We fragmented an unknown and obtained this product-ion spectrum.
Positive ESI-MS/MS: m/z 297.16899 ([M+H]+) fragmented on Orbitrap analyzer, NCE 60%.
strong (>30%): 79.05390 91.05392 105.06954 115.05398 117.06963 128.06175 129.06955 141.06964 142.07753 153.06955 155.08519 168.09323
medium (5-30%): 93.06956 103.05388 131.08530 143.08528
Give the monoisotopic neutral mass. 296.1624. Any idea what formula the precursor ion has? C16H25O5+. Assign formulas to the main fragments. 168.09323 C13H12+; 142.07753 C11H10+; 141.06964 C11H9+; 129.06955 C10H9+; 128.06175 C10H8+; 105.06954 C8H9+; 91.05392 C7H7+; 79.05390 C6H7+. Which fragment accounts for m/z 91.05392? C7H7+. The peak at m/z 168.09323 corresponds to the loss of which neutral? C3H13O5. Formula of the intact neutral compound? C16H24O5. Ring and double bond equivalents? 5. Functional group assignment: ester, alcohol, methoxy. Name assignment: METHYL 2-[4-ETHENYL-2,6-DIHYDROXY-3-(3-HYDROXYPROP-1-EN-2-YL)-4-METHYLCYCLOHEXYL]PROP-2-ENOATE. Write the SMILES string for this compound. C(=C)(CO)C1C(O)C(C(=C)C(=O)OC)C(O)CC1(C)C=C. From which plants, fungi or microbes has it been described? Centaurea aspera.
